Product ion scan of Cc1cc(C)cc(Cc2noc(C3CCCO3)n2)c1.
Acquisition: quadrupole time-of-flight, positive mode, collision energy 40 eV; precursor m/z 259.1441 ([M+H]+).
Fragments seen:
146.0841, 100; 161.1080, 94; 71.0489, 26; 134.0966, 18; 119.0860, 13; 144.0815, 6; 91.0542, 4; 107.0856, 3; 117.0698, 3; 160.0999, 3; 172.0641, 2
CCS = 161.9
